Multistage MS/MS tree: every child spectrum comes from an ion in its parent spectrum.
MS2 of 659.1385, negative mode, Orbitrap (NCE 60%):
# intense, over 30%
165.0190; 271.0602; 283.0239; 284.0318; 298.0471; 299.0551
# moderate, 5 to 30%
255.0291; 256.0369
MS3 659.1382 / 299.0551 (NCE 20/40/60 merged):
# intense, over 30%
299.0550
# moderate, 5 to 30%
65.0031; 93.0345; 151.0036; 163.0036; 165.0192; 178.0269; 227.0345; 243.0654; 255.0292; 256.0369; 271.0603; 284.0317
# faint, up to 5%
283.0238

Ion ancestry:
C28H32ClO16-, minus C12H21ClO10 gives C16H11O6-
Q: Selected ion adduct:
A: [M+Cl]-
Q: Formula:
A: C28H32O16
Q: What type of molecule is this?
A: Flavonoid glycosides
Q: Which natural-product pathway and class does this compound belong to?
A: Shikimates and Phenylpropanoids; Flavonoids
Q: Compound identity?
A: Complanatuside
Q: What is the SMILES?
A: OC1C(O)C(CO)OC(Oc2ccc(-c3oc4cc(OC)cc(O)c4c(=O)c3OC3OC(CO)C(O)C(O)C3O)cc2)C1O
Q: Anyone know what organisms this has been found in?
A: Astragalus complanatus, Anthyllis onobrychoides
